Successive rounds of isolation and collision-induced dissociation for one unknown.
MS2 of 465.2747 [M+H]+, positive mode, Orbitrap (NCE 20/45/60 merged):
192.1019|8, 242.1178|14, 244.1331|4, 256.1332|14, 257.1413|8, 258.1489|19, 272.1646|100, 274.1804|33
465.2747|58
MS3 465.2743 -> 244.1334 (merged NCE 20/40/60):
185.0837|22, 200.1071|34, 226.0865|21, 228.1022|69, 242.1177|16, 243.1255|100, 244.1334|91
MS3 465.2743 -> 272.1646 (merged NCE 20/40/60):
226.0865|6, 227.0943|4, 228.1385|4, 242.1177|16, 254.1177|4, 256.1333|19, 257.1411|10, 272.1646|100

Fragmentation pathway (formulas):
C28H37N2O4+ -(C13H19NO2)-> C15H18NO2+
C28H37N2O4+ -(C11H15NO2)-> C17H22NO2+
Question: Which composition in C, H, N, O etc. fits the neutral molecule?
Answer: C28H36N2O4
Question: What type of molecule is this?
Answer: Alkaloids and derivatives > Emetine alkaloids
Question: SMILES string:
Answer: CCC1CN2CCc3cc(OC)c(OC)cc3C2CC1CC1=NCCc2cc(O)c(OC)cc21
Question: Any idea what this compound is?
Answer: Psychotrine
